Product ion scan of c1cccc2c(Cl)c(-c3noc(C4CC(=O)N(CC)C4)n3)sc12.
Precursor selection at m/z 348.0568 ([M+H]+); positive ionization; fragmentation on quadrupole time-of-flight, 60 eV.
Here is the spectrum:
mass  Abund
84.045  1000
84.081  110
94.030  23
112.076  309
121.011  23
123.000  26
132.004  23
154.973  103
166.972  42
174.025  54
181.984  36
